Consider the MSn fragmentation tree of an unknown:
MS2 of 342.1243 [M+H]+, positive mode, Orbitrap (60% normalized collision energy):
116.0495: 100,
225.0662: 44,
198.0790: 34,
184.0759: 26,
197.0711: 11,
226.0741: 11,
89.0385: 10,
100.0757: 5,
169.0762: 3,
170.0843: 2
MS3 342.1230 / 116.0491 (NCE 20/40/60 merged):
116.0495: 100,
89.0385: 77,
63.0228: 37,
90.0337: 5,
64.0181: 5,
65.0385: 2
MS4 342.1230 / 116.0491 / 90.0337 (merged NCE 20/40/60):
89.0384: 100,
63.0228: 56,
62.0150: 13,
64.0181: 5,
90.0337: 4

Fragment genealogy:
C21H16N3O2+, minus C13H10N2O2 gives C8H6N+, minus C2H2 gives C6H4N+
Question: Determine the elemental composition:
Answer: C21H15N3O2
Question: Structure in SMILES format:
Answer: Cc1ccc2c(c1)N(Cc1ccc(C#N)cc1)C(=O)c1cccnc1O2
